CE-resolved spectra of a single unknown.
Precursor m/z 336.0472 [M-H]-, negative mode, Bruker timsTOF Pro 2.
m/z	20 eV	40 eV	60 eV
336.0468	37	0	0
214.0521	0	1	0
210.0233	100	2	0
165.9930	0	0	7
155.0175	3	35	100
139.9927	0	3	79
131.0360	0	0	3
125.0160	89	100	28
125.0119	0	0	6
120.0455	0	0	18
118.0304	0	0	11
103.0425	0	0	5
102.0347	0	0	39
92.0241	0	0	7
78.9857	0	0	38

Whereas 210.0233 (C9H8NO3S-) is the most intense fragment under gentle conditions, 155.0175 (C7H7O2S-) prevails under harsh ones.
1. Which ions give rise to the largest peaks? 210.0233 C9H8NO3S-; 155.0175 C7H7O2S-; 125.0160 C7H6Cl-; 102.0347 C7H4N-; 78.9857 CH3O2S-
2. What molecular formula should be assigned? C16H16ClNO3S
3. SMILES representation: CS(=O)(=O)c1ccc(CNC(=O)Cc2ccc(Cl)cc2)cc1
4. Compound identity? 2-(4-chlorophenyl)-N-[(4-methanesulfonylphenyl)methyl]acetamide
